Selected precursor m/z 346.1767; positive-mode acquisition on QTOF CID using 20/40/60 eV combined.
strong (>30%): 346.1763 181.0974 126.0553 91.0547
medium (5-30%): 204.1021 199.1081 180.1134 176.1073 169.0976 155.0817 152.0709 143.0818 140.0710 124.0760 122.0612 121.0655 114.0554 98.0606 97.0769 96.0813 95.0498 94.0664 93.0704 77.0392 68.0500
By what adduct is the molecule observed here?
[M+H]+
Candidate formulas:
C18H23N3O4 (+1.6 ppm), C15H24FN3O5 (-1.7 ppm), C18H23F4NO (-6.2 ppm), C18H26ClF2NO (+6.7 ppm); 47 CHNOPSFCl formulas within 10 ppm
Top-ranked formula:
C18H23N3O4
What's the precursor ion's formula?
C18H24N3O4+
Q: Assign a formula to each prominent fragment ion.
204.1021 C12H14NO2+, 181.0974 C9H13N2O2+, 169.0976 C8H13N2O2+, 155.0817 C7H11N2O2+, 126.0553 C6H8NO2+, 121.0655 C8H9O+, 97.0769 C5H9N2+, 91.0547 C7H7+
Substructures:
amide; lactam; benzene ring
Which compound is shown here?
N-methyl-1-{1-[2-(4-methylphenoxy)acetyl]azetidin-3-yl}-5-oxopyrrolidine-3-carboxamide
Please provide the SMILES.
CNC(=O)C1CC(=O)N(C2CN(C(=O)COc3ccc(C)cc3)C2)C1
